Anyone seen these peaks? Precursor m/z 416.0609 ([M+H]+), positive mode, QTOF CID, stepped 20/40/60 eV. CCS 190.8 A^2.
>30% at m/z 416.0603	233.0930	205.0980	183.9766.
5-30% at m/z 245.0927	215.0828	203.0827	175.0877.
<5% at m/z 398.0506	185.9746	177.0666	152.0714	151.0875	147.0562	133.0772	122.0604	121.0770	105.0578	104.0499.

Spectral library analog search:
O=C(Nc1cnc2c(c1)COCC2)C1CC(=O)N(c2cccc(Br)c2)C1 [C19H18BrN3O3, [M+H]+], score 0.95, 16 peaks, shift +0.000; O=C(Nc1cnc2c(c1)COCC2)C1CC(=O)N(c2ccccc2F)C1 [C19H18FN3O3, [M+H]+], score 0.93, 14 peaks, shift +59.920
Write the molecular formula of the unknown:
C19H18BrN3O3
Output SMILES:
O=C(Nc1cnc2c(c1)COCC2)C1CC(=O)N(c2ccccc2Br)C1
Compound:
1-(2-bromophenyl)-5-oxo-N-{5H,7H,8H-pyrano[4,3-b]pyridin-3-yl}pyrrolidine-3-carboxamide
